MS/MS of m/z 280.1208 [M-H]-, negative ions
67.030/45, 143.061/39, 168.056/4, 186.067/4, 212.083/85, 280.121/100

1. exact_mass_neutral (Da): 281.1277
2. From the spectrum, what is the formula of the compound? C15H15N5O
3. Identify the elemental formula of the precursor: C15H14N5O-
4. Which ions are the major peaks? 212.083 C12H10N3O-; 186.067 C10H8N3O-; 168.056 C10H6N3-; 143.061 C9H7N2-; 67.030 C3H3N2-
5. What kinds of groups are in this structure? amide, benzene ring, imidazole, pyrazole
6. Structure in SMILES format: c1ccccc1-c1cc(C(=O)NCCn2ccnc2)n[nH]1
7. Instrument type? Bruker timsTOF Pro 2
8. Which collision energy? stepped 20/40/60 eV
9. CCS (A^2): 173.0
